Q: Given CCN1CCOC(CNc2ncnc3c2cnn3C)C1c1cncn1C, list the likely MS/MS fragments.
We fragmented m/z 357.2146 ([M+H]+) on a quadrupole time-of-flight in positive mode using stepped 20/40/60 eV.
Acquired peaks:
[
  72.081   8 [C4H10N+]
  95.061   6 [C5H7N2+]
  96.045   5
  96.068   7 [C5H8N2+]
  98.061   5 [C5H8NO+]
  109.076   6 [C6H9N2+]
  125.071   100 [C6H9N2O+]
  126.092   35 [C7H12NO+]
  133.051   8 [C6H5N4+]
  137.071   7 [C7H9N2O+]
  162.078   17 [C7H8N5+]
  196.145   46 [C10H18N3O+]
  208.145   15 [C11H18N3O+]
  286.141   14 [C13H16N7O+]
  299.161   5 [C15H19N6O+]
  357.215   31 [C17H25N8O+]
]
